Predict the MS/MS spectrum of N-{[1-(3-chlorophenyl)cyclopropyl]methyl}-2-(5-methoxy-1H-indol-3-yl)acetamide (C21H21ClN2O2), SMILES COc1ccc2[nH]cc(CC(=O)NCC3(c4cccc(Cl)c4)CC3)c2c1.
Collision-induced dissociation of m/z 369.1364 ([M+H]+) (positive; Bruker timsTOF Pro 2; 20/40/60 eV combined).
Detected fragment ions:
117.0579:100 125.0160:59 129.0706:80 130.0779:100 137.0160:38 145.0530:183 160.0765:999 165.0474:88 182.0740:160 205.0978:34 324.1160:35 369.1376:68
